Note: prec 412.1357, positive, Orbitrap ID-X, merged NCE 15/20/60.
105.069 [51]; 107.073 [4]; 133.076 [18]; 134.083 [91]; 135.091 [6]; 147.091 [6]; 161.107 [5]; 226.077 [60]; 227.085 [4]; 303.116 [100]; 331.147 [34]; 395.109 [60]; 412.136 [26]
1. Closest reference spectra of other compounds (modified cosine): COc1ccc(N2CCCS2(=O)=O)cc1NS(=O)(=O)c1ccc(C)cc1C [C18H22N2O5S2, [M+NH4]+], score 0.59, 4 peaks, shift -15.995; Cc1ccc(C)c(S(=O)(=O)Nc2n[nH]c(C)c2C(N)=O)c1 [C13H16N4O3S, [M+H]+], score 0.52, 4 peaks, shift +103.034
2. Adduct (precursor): [M+NH4]+
3. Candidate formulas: C18H22N2O4S2 (-0.6 ppm), C12H15N10O4P (+0.9 ppm), C19H21ClFN2O2P (+1.4 ppm), C24H12F2N4 (-2.9 ppm); 95 CHNOPSFCl formulas within 5 ppm
4. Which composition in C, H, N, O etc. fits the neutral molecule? C18H22N2O4S2
5. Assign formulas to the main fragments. 395.109 C18H23N2O4S2+; 331.147 C18H23N2O2S+; 303.116 C16H19N2O2S+; 226.077 C10H14N2O2S+; 135.091 C8H11N2+; 134.083 C8H10N2+; 133.076 C8H9N2+; 105.069 C8H9+
6. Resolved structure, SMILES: Cc1ccc(N2CCCS2(=O)=O)cc1NS(=O)(=O)CCc1ccccc1
